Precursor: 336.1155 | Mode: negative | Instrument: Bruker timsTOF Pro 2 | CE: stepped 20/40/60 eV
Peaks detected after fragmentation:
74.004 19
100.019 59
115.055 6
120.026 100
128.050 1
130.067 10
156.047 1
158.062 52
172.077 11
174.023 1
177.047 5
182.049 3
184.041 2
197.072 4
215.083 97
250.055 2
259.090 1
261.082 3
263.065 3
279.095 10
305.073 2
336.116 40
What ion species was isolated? [M-H]-. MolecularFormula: C19H16FN3O2. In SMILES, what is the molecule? CNC(=O)C1Cc2ccccc2CN1C(=O)c1ccc(F)c(C#N)c1.
